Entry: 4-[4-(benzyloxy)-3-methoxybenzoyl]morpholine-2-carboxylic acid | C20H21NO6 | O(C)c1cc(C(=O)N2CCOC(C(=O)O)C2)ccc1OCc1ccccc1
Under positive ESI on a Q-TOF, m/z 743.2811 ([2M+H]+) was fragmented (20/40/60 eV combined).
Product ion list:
x=91.0549 y=7 "C7H7+"; x=241.0863 y=41 "C15H13O3+"; x=326.1408 y=2 "C19H20NO4+"; x=372.1450 y=100 "C20H22NO6+"
CCS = 256.8
